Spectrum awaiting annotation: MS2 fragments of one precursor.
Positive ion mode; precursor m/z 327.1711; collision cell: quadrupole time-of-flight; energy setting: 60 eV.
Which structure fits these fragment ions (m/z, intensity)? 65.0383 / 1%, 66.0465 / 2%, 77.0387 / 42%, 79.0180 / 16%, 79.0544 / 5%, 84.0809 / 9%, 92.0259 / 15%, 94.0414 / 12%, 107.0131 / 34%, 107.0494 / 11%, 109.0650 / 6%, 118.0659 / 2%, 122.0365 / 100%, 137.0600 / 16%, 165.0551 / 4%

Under [M+H]+, neutral M equals 327.1711 - 1.0073 = 326.1638 Da.
How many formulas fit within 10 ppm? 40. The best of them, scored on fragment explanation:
C16H23FN2O4 -1.1 ppm, 99%
C19H22N2O3 +2.4 ppm, 99%
C13H23N6O2P +5.6 ppm, 98%
C12H19FN8O2 +7.1 ppm, 98%
C16H26N2O3S -7.9 ppm, 99%
Coverage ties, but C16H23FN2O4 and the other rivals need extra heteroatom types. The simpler C19H22N2O3 is right (+2.4 ppm; RDBE 10).
Fragment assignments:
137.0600 C8H9O2+, loss of C11H14N2O
122.0365 C7H6O2+, loss of C12H17N2O
109.0650 C7H9O+, loss of C12H14N2O2
107.0494 C7H7O+, loss of C12H16N2O2
94.0414 C6H6O+, loss of C13H17N2O2
92.0259 C6H4O+, loss of C13H19N2O2
79.0544 C6H7+, loss of C13H16N2O3
79.0180 C5H3O+, loss of C14H20N2O2
77.0387 C6H5+, loss of C13H18N2O3; phenyl
This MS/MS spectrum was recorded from COc1cc(OC)cc(C(=O)N2CCC(Nc3ccccc3)C2)c1, which has the formula C19H22N2O3.
